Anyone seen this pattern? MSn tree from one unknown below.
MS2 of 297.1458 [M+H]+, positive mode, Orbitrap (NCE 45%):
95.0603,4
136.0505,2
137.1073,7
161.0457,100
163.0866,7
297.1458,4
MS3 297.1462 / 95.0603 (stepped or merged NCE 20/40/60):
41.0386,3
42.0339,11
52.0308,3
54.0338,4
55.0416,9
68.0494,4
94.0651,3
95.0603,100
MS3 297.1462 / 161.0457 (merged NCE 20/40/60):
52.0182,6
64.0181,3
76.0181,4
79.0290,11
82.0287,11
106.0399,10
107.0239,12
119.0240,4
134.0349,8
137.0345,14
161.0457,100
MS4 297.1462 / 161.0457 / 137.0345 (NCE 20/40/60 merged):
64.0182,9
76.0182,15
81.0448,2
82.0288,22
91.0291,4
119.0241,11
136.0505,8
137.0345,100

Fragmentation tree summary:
C15H17N6O+, minus C10H10N4O gives C5H7N2+
C15H17N6O+, minus C8H12N2 gives C7H5N4O+
1. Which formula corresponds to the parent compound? C15H16N6O
2. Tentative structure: Cn1nc2c(c1C(=O)Nc1ccc3ncnn3c1)CCCC2
